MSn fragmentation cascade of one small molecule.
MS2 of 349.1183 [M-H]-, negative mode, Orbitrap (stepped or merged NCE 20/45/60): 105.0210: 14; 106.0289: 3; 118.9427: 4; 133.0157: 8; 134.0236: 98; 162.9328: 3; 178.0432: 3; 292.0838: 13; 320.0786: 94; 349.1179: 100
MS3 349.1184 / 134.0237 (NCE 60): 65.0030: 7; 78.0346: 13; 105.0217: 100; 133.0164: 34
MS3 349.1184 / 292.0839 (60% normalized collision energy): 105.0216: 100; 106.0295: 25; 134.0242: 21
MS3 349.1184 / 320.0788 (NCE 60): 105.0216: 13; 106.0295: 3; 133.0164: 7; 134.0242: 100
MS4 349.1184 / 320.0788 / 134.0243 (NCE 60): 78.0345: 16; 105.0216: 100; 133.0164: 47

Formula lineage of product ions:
C20H17N2O4-, minus C3H5O gives C17H12N2O3-
C20H17N2O4-, minus C2H5 gives C18H12N2O4-
{"formula": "C20H18N2O4", "smiles": "CCOc1cccc(-c2nc3c(c(=O)[nH]2)Cc2cccc(C)c2O3)c1O"}
